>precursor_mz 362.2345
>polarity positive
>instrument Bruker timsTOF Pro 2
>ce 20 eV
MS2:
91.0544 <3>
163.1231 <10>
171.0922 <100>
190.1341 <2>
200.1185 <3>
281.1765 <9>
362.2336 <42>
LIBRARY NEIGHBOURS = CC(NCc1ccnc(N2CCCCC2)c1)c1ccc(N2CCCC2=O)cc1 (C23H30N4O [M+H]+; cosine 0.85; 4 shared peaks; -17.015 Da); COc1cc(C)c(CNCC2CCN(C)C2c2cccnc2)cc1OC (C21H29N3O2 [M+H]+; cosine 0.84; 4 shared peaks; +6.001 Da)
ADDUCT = [M+H]+
NEUTRAL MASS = 361.2266
CANDIDATE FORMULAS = C22H27N5 (+1.6 ppm), C19H33F2NOS (+5.9 ppm), C11H29F2N7O4 (+6.4 ppm), C13H30F3N5O3 (-7.9 ppm); 23 CHNOPSFCl formulas within 10 ppm
FORMULA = C22H27N5
FRAGMENTS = 281.1765 C17H21N4+; 200.1185 C12H14N3+; 171.0922 C11H11N2+; 163.1231 C10H15N2+; 91.0544 C7H7+
SMILES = CN1CCC(CNCc2cnn(Cc3ccccc3)c2)C1c1cccnc1
NAME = [(1-benzyl-1H-pyrazol-4-yl)methyl]({[(2R,3S)-1-methyl-2-(pyridin-3-yl)pyrrolidin-3-yl]methyl})amine
